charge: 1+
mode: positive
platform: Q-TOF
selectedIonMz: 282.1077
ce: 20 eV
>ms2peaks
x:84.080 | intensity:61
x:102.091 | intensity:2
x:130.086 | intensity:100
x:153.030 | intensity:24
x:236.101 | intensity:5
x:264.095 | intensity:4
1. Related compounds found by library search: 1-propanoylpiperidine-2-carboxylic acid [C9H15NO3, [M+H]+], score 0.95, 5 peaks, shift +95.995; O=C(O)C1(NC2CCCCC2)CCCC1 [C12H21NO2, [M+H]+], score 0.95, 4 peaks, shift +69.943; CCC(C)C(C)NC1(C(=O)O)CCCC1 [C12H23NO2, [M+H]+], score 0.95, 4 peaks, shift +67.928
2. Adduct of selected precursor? [M+H]+
3. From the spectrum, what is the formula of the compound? C12H15N3O5
4. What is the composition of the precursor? C12H16N3O5+
5. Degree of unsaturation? 7
6. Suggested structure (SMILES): CC(C(=O)O)N(C(=O)c1c[nH]c(=O)n(C)c1=O)C1CC1
7. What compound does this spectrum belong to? 2-[N-cyclopropyl-1-(3-methyl-2,4-dioxo-1,2,3,4-tetrahydropyrimidin-5-yl)formamido]propanoic acid
